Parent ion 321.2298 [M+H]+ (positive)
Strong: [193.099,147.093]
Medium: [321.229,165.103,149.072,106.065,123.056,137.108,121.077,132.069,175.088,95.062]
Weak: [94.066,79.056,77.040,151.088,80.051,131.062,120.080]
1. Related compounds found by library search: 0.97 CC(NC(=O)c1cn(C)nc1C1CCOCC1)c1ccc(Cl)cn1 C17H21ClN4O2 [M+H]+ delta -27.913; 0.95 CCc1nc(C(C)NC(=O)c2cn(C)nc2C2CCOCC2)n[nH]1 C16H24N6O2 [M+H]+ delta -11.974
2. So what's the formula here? C17H28N4O2
3. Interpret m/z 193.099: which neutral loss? C7H16N2
4. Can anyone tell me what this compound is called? 4-ethyl-2-methyl-1-[1-methyl-3-(oxan-4-yl)-1H-pyrazole-4-carbonyl]piperazine
5. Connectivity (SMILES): n1c(C2CCOCC2)c(C(=O)N2CCN(CC)CC2C)cn1C
6. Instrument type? Bruker timsTOF Pro 2
7. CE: stepped 20/40/60 eV
